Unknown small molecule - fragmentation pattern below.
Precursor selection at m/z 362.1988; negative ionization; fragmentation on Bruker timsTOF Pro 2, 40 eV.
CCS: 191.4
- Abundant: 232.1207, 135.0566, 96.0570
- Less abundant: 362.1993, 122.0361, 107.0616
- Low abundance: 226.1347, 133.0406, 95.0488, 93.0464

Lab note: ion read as [M-H]-, so M = 362.1988 + 1.0073 = 363.2061 Da.
Filtering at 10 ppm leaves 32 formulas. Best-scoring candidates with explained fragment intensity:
C21H25N5O +0.5 ppm, 99%
C18H26FN5O2 -2.7 ppm, 99%
C18H29N5OS -8.8 ppm, 99%
Equal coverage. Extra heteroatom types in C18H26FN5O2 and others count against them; C21H25N5O stands (+0.5 ppm, RDBE 12).
Fragment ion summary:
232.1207 C11H14N5O-, loss of C10H10
135.0566 C7H7N2O-, loss of C14H17N3
122.0361 C5H4N3O-, loss of C16H20N2
107.0616 C6H7N2-, loss of C15H17N3O
96.0570 C4H6N3-, loss of C17H18N2O
The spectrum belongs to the C21H25N5O compound Cc1cnn(C2CCCc3ccccc32)c1NC(=O)CCc1cncn1C.
